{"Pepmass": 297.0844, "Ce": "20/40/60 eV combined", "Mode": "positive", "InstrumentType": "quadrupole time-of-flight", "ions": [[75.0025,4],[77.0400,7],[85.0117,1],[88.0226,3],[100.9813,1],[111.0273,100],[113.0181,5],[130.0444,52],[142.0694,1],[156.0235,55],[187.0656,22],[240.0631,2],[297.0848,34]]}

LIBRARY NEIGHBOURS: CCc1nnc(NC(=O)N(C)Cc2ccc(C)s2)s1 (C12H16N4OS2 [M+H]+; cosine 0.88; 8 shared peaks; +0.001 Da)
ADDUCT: [M+H]+
FORMULA: C12H16N4OS2
RDBE: 7
SMILES: CCc1nnc(NC(=O)N(C)C(C)c2cccs2)s1
